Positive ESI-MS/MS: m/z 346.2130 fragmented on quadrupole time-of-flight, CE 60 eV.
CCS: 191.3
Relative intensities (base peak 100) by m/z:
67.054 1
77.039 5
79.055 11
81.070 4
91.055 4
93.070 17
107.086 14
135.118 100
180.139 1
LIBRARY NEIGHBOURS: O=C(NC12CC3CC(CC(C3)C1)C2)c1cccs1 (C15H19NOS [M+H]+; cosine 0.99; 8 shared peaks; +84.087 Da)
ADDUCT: [M+H]+
NEUTRAL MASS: 345.2052
CANDIDATE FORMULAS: C19H27N3O3 (+1.4 ppm), C17H29F2N3S (+2.0 ppm), C15H31F3NO2P (+3.7 ppm), C17H26F3N3O (+8.5 ppm); 27 CHNOPSFCl formulas within 10 ppm
FORMULA: C19H27N3O3
FRAGMENTS: 135.118 C10H15+; 107.086 C8H11+; 93.070 C7H9+; 81.070 C6H9+; 79.055 C6H7+
RDBE: 8
GROUPS: amide
SMILES: Cc1noc(C)c1NC(=O)CCNC(=O)C12CC3CC(CC(C3)C1)C2
